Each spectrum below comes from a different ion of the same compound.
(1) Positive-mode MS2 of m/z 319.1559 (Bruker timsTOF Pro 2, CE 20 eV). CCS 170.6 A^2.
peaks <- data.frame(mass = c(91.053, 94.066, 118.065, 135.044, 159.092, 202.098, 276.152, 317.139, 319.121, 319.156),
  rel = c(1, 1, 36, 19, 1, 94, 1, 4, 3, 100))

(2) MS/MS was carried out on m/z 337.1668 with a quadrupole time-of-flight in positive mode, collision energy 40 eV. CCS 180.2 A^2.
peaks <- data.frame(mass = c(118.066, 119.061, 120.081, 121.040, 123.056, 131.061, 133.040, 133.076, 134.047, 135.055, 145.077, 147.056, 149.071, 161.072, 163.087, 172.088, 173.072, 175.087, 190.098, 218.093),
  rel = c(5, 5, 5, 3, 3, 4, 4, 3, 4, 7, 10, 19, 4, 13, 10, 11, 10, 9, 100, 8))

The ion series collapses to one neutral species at 336.1592 from 319.1559 as [M+H-H2O]+; 336.1595 from 337.1668 as [M+H]+.
Formula	C19H20N4O2
Fragments	from the [M+H]+ precursor, 190.098 C10H12N3O+, 173.072 C10H9N2O+, 172.088 C10H10N3+, 161.072 C9H9N2O+, 147.056 C8H7N2O+
Smiles	C1CN(C(=O)c2cccnc2N2CC(=O)NC(C)C2)c2ccccc21
